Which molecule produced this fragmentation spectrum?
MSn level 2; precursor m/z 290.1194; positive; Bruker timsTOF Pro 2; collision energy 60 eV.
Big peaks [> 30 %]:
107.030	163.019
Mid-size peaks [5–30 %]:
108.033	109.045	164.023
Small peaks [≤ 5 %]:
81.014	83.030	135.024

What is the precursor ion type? [M+H-H2O]+. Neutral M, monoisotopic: 307.1220. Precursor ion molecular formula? C16H17FNO3+. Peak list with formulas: 163.019 C9H4FO2+, 109.045 C7H6F+, 107.030 C7H4F+. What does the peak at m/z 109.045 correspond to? C7H6F+. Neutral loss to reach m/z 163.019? C7H13NO. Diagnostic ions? 109.045 = fluorobenzyl. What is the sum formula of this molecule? C16H18FNO4. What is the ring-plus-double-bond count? 8. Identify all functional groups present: carboxylic acid, amide, benzene ring, furan, aryl fluoride. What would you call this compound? 2-ethyl-2-{[(7-fluoro-1-benzofuran-2-yl)formamido]methyl}butanoic acid. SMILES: CCC(CC)(CNC(=O)c1cc2cccc(F)c2o1)C(=O)O.
